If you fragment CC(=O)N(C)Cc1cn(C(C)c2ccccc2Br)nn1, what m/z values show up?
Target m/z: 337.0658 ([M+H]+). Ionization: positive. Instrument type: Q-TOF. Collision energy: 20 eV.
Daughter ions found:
strong (>30%): 182.981 [C8H8Br+] 155.093 [C6H11N4O+] 113.083 [C4H9N4+]
medium (5-30%): 337.067 [C14H18BrN4O+]
weak (<5%): 295.056 [C12H16BrN4+] 236.008 104.062 [C8H8+]
